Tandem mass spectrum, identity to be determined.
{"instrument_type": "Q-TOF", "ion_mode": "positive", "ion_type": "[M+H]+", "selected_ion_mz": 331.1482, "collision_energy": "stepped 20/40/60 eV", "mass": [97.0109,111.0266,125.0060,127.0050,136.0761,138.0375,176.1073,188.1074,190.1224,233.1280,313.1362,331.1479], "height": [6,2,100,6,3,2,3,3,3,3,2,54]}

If [M+H]+ is correct, the neutral compound is 331.1482 - 1.0073 = 330.1409 Da.
Against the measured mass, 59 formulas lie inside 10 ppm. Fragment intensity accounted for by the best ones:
C12H28Cl2N4S -0.8 ppm, 82%
C15H23FN2O3S -1.3 ppm, 94%
C18H22N2O2S +2.2 ppm, 100%
C13H23ClN6S +4.8 ppm, 94%
m/z 313.1362 fits C18H22N2O2S (as C18H21N2OS+) and rules out C13H23ClN6S.
Going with C18H22N2O2S here - most fragments fit it, +2.2 ppm off, RDBE 9.
The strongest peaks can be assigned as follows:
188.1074 C12H14NO+, loss of C6H9NOS
176.1073 C11H14NO+, loss of C7H9NOS
136.0761 C8H10NO+, loss of C10H13NOS
125.0060 C6H5OS+, loss of C12H18N2O
97.0109 C5H5S+, loss of C13H18N2O2
Give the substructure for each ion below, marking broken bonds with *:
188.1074 *CC1CCN(c2cccc(OC)c2)C1
176.1073 *C1CCN(c2cccc(OC)c2)C1
125.0060 *C(=O)c1ccc(C)s1
97.0109 *c1ccc(C)s1
Assigned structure COc1cccc(N2CCC(CNC(=O)c3ccc(C)s3)C2)c1; molecular formula C18H22N2O2S.
Stereochemical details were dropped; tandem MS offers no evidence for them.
